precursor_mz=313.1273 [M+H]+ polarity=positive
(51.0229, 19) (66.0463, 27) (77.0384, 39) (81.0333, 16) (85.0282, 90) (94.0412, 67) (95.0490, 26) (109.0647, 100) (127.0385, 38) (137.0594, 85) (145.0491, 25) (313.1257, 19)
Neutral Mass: 312.1209
Candidate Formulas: C9H21FN6OS2 (-0.7 ppm), C13H26Cl2N2S (+2.1 ppm), C9H13FN10O2 (-2.2 ppm), C15H20O7 (-2.8 ppm), C11H25ClN4S2 (-2.9 ppm); 21 CHNOPSFCl formulas within 5 ppm
Formula: C15H20O7
Fragments: 137.0594 C8H9O2+; 109.0647 C7H9O+; 85.0282 C4H5O2+
Diagnostic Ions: 77.0384 = phenyl
Groups: alcohol, methoxy, benzene ring
Smiles: COc1ccc(C2OCC3OC(OC)C(O)C(O)C3O2)cc1
Instrument: Orbitrap ID-X, MSn scans merged into one pseudo-MS2
Collision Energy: stepped or merged NCE 15/20/40/60
